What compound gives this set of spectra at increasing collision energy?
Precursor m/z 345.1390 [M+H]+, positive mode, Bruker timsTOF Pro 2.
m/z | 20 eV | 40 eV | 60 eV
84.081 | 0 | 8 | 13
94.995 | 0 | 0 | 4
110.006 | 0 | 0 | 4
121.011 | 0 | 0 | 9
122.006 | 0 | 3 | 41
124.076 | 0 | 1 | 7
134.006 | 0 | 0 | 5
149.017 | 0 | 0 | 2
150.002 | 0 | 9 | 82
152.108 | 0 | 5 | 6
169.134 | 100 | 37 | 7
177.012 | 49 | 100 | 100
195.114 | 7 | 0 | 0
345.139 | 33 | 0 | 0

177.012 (C8H5N2OS+) becomes the base peak at high energy, while 169.134 (C9H17N2O+) holds that role at low energy.
Fragmentation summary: 177.012 C8H5N2OS+, 169.134 C9H17N2O+, 84.081 C5H10N+. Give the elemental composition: C17H20N4O2S. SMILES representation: c1cscc1-c1n[nH]cc1C(=O)N1CCC(N2CCCC2=O)CC1.
